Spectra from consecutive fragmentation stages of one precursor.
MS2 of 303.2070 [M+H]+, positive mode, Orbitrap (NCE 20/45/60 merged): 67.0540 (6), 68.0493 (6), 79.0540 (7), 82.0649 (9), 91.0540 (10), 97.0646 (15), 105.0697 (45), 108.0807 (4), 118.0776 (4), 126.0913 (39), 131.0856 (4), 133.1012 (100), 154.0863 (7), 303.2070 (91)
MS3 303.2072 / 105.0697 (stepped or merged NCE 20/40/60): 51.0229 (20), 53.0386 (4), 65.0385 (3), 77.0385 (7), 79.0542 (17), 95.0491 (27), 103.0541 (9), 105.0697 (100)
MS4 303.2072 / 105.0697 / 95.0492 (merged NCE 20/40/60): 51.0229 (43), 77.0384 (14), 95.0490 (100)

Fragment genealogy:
C18H27N2O2+, minus C10H18N2O2 gives C8H9+
- Provide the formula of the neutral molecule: C18H26N2O2
- Output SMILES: CC(C)c1ccc(CNC(=O)C23CCOCC2CNC3)cc1
